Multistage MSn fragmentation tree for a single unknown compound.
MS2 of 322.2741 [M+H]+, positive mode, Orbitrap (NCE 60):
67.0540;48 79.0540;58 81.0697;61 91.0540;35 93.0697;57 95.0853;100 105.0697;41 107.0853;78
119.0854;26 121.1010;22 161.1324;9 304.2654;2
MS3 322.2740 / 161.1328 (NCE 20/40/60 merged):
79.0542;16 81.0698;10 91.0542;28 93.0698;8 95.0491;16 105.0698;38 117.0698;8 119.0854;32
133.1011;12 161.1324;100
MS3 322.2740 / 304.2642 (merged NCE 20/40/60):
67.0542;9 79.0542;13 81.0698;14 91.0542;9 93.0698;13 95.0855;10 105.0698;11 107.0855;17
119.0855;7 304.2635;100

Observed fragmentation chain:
C20H36NO2+, minus C8H19NO2 gives C12H17+
C20H36NO2+, minus H2O gives C20H34NO+
formula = C20H35NO2
class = Organic oxygen compounds / Organooxygen compounds
smiles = C=C1CCC2C(CN)C(C3(C)CCC(O)CC3CO)CCC12C
name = rosiptor
